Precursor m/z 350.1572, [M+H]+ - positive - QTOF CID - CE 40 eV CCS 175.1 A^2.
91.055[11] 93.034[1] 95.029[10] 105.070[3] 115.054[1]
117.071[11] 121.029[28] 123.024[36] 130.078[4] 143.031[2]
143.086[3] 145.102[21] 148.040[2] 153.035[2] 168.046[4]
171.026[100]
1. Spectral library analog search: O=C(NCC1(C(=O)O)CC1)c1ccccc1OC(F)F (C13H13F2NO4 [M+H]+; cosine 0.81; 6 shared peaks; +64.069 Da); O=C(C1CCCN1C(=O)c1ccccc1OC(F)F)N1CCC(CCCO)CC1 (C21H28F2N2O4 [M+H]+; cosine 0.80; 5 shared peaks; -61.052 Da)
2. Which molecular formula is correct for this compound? C19H21F2NO3
3. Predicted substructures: amide; alcohol; benzene ring
4. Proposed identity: N-(2-benzyl-3-hydroxy-2-methylpropyl)-2-(difluoromethoxy)benzamide
5. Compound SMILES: CC(CO)(CNC(=O)c1ccccc1OC(F)F)Cc1ccccc1
